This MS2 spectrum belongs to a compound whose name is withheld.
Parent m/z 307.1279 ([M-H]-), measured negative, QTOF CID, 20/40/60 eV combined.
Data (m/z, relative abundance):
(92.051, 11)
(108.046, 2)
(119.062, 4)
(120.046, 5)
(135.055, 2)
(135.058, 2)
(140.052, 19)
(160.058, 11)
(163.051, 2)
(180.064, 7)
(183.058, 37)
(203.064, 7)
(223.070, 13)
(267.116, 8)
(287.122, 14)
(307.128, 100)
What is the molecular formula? C13H19F3N2O3
Identify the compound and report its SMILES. CC1(O)CC(NC(=O)C2CCCN(CC(F)(F)F)C2=O)C1
